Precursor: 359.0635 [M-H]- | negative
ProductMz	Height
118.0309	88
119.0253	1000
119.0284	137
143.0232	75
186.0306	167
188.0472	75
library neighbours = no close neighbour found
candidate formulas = C14H18FN2O4PS (-0.3 ppm), C13H14F2N4O4S (+1.1 ppm), C16H13FN4O3S (+4.3 ppm), C13H17ClF4N2OS (+6.0 ppm); 139 CHNOPSFCl formulas within 10 ppm
formula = C13H14F2N4O4S
fragments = 186.0306 C9H4N3O2-; 119.0253 C6H3N2O-
smiles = CN1CCC(c2nc(-c3cc(OCC(F)F)ccn3)no2)S1(=O)=O
instrument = Bruker timsTOF Pro 2
collision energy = 60 eV
ccs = 184.6
